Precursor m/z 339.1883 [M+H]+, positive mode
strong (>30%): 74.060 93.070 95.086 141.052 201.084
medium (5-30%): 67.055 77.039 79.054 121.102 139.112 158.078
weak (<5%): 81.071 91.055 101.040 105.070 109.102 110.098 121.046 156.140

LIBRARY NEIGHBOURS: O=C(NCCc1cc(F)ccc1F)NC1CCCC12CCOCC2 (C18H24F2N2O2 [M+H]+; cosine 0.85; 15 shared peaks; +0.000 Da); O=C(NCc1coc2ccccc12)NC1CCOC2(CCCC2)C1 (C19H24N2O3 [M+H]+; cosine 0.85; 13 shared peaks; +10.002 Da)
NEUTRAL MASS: 338.1806
CANDIDATE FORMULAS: C18H24F2N2O2 (+1.3 ppm), C9H26N10S2 (+8.0 ppm), C17H26N2O5 (-9.3 ppm), C13H22F4N6 (-9.4 ppm); 35 CHNOPSFCl formulas within 10 ppm
FORMULA: C18H24F2N2O2
FRAGMENTS: 141.052 C8H7F2+; 95.086 C7H11+; 93.070 C7H9+
SMILES: O=C(NCCc1ccc(F)cc1F)NC1CCOC2(CCCC2)C1
INSTRUMENT: Bruker timsTOF Pro 2
COLLISION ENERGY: 40 eV
CCS: 174.5
